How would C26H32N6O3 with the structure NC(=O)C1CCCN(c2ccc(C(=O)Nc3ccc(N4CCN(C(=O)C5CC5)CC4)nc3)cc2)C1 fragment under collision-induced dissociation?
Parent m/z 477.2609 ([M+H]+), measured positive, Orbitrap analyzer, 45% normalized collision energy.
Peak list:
peak_mz  Intensity
69.0334  24
160.1120  16
231.1129  100
321.1710  11
364.2127  20
366.1919  70
392.2094  7
409.2348  78
